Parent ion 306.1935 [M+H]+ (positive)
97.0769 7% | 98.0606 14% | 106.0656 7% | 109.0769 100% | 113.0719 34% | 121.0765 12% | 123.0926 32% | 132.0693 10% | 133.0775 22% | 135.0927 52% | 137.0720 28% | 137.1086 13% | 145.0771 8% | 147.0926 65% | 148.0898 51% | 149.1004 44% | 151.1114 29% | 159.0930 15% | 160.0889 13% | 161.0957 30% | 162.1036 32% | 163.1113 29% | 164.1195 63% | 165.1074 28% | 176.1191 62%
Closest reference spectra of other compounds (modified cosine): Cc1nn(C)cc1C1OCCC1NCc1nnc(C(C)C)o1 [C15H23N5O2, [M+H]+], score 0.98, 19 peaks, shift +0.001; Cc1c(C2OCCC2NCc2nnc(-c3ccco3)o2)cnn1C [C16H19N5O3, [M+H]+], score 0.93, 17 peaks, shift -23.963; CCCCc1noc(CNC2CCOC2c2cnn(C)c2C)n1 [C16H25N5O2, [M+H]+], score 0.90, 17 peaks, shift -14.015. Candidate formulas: C12H24FN5O3 (-0.3 ppm), C15H23N5O2 (+3.4 ppm), C10H24ClN9 (+6.2 ppm), C12H24F5N3 (-9.2 ppm); 12 CHNOPSFCl formulas within 10 ppm. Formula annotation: C15H23N5O2. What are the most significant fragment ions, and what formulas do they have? 176.1191 C10H14N3+, 164.1195 C9H14N3+, 147.0926 C9H11N2+, 135.0927 C8H11N2+, 109.0769 C6H9N2+. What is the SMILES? Cc1c(C2OCCC2NCc2nnc(C(C)C)o2)cnn1C. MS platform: Bruker timsTOF Pro 2. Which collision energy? 40 eV.
